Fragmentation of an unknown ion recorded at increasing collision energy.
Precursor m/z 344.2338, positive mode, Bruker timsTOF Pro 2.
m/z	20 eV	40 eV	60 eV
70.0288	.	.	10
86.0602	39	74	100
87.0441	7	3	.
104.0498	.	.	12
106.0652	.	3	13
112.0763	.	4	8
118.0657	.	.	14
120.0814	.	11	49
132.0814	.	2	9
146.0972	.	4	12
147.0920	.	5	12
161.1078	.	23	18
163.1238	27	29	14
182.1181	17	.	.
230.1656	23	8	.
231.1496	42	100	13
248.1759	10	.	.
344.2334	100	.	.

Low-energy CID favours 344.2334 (C20H30N3O2+), whereas high-energy CID favours 86.0602 (C4H8NO+).
ADDUCT	[M+H]+
FRAGMENTS	231.1496 C14H19N2O+; 230.1656 C14H20N3+; 182.1181 C10H16NO2+; 163.1238 C10H15N2+; 161.1078 C10H13N2+; 147.0920 C9H11N2+; 146.0972 C10H12N+; 120.0814 C8H10N+
FORMULA	C20H29N3O2
SMILES	O=C(CC1CCC1)NCCCC(=O)N1CCN(c2ccccc2)CC1
